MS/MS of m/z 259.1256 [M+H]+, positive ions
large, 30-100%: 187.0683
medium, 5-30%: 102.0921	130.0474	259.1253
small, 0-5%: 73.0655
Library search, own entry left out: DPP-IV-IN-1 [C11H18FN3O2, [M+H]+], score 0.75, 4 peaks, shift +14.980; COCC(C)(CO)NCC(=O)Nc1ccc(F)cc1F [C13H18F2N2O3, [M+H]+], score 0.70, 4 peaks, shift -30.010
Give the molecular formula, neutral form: C12H16F2N2O2
Main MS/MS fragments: 187.0683 C8H9F2N2O+; 130.0474 C6H6F2N+; 102.0921 C5H12NO+
double_bond_equivalents: 5
Identify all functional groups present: amide, alcohol, secondary amine, benzene ring, aryl fluoride
Compound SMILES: CC(C)(CO)NCC(=O)Nc1ccc(F)cc1F
Instrument: Bruker timsTOF Pro 2
CE: 20 eV
Collision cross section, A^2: 158.4
